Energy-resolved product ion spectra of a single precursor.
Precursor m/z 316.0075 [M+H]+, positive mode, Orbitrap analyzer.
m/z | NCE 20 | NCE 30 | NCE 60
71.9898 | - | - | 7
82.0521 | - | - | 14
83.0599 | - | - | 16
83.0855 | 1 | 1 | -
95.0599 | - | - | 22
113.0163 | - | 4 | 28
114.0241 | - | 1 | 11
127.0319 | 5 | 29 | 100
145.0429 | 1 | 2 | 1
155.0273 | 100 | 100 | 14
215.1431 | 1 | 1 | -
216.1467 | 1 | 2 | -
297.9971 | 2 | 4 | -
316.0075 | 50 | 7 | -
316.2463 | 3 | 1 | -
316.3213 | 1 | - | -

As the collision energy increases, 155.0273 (C6H7N2OS+) gives way to 127.0319 (C5H7N2S+) as the dominant ion.
FRAGMENTS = 155.0273 C6H7N2OS+; 127.0319 C5H7N2S+; 114.0241 C4H6N2S+; 113.0163 C4H5N2S+; 83.0599 C4H7N2+; 82.0521 C4H6N2+
FORMULA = C12H11Cl2N3OS
SMILES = c1(Cl)cc(Cl)cc(NC(=O)CSc2nccn2C)c1
